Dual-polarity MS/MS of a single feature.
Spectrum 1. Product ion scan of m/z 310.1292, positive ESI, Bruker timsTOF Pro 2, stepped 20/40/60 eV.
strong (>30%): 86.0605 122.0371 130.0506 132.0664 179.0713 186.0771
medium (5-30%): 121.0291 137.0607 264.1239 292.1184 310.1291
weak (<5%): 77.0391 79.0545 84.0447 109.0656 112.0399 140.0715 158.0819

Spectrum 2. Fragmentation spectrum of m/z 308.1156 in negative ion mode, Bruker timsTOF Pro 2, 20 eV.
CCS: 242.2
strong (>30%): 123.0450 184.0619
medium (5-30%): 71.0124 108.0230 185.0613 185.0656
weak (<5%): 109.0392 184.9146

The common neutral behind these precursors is 309.1219 from 310.1292 as [M+H]+; 309.1229 from 308.1156 as [M-H]-.
Question: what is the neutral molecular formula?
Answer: C15H19NO6
Question: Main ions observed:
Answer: from the [M+H]+ precursor, 186.0771 C8H12NO4+; 179.0713 C10H11O3+; 132.0664 C5H10NO3+; 122.0371 C7H6O2+; 86.0605 C4H8NO+
Question: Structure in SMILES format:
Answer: COc1ccccc1OCCC(=O)N1CCOCC1C(=O)O
